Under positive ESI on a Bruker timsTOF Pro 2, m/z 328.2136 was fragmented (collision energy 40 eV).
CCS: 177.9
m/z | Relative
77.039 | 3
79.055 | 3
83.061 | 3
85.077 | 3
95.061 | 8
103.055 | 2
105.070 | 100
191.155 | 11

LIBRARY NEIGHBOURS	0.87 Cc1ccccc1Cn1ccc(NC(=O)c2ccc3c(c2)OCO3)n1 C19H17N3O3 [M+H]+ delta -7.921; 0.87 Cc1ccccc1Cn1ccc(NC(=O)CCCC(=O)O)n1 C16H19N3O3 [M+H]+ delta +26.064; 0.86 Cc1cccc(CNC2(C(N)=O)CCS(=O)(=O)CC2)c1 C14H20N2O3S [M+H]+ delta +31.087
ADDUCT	[M+H]+
FORMULA	C18H25N5O
PRECURSOR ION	C18H26N5O+
FRAGMENTS	191.155 C12H19N2+, 105.070 C8H9+, 95.061 C5H7N2+
GROUPS	tertiary amine; urea; benzene ring; piperazine; pyrazole
SMILES	Cc1ccccc1CN1CCN(C(=O)NCc2c[nH]nc2C)CC1
